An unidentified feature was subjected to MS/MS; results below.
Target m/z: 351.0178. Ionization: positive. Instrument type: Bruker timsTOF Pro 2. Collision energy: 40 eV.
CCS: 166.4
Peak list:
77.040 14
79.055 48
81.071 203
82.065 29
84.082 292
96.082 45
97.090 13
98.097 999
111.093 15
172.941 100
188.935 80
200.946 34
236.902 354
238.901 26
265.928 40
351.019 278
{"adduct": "[M+H]+", "precursor_ion": "C12H17BrFN2O2S+", "formula": "C12H16BrFN2O2S", "rdbe": "5", "smiles": "O=S(=O)(NCC1CCCCN1)c1c(F)cccc1Br"}
